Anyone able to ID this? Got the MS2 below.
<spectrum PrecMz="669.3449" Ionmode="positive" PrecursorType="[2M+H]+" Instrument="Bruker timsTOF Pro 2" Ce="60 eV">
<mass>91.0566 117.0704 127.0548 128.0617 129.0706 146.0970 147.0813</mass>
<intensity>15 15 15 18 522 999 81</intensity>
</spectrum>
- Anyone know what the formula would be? C21H22N2O2
- Which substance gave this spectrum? 3-{1H,1aH,6H,6aH-cyclopropa[a]inden-1-yl}-1-[1-(2,3-dihydro-1-benzofuran-3-yl)ethyl]urea
- Can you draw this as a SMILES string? CC(NC(=O)NC1C2Cc3ccccc3C21)C1COc2ccccc21
